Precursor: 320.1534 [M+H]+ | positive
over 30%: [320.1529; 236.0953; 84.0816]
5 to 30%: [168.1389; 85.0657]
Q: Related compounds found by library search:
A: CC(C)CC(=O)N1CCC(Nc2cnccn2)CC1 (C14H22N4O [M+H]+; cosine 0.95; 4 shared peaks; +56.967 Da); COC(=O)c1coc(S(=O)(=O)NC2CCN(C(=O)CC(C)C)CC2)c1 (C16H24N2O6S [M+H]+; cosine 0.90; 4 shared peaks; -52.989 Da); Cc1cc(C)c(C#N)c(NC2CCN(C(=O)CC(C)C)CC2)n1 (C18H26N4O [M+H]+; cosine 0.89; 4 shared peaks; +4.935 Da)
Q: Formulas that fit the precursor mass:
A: C14H23ClFN3O2 (-0.5 ppm), C16H27Cl2NO (-2.7 ppm), C17H22ClN3O (+3.1 ppm), C10H16F3N9 (-6.1 ppm), C12H22ClF4N3 (+7.2 ppm); 33 CHNOPSFCl formulas within 10 ppm
Q: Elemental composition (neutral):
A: C17H22ClN3O
Q: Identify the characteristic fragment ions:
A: 84.0816 = tetrahydropyridinium (piperidine type)
Q: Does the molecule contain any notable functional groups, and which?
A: amide; aniline nitrogen; nitrile; benzene ring; piperidine; aryl chloride
Q: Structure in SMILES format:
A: CC(C)CC(=O)N1CCC(Nc2ccc(C#N)c(Cl)c2)CC1
Q: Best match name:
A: 2-chloro-4-{[1-(3-methylbutanoyl)piperidin-4-yl]amino}benzonitrile
Q: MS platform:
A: Bruker timsTOF Pro 2
Q: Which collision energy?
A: 20 eV
Q: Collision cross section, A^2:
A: 189.0
